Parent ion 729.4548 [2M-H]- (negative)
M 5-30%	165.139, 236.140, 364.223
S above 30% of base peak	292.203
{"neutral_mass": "365.2315", "formula": "C19H31N3O4", "fragments": "364.223 C19H30N3O4-, 292.203 C16H26N3O2-, 236.140 C12H18N3O2-, 165.139 C10H17N2-", "groups": "carboxylic acid, amide, pyrazole", "smiles": "C1CC(N(CCC(=O)O)C(=O)c2cc(C(C)C)n(C(C)(C)C)n2)CCO1", "instrument": "Bruker timsTOF Pro 2", "collision_energy": "60 eV", "ccs": "279.5"}
